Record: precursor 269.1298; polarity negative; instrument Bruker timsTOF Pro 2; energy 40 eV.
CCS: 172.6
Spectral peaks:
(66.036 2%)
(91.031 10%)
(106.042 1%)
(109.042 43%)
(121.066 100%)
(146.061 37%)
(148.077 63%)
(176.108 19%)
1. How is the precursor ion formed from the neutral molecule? [M-H]-
2. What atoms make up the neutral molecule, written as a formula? C16H18N2O2
3. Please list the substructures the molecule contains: amide, benzene ring
4. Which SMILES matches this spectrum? Cc1cc(C)c2c(c1)C(NC(=O)c1ccc[nH]1)CCO2
